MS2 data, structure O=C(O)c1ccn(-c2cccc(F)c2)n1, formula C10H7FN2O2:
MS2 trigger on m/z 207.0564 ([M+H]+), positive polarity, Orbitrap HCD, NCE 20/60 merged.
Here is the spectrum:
[
  mz:207.0563 ab:999 C10H8FN2O2+
  mz:134.0397 ab:340
  mz:160.0427 ab:174 C9H5FN2+
  mz:107.0288 ab:163
  mz:189.0459 ab:143 C10H6FN2O+
  mz:114.0335 ab:73
  mz:152.0501 ab:53
  mz:113.0393 ab:41
  mz:123.0349 ab:33
  mz:75.0226 ab:31 C6H3+
  mz:159.0548 ab:24 C9H7N2O+
  mz:141.0445 ab:22 C9H5N2+
]
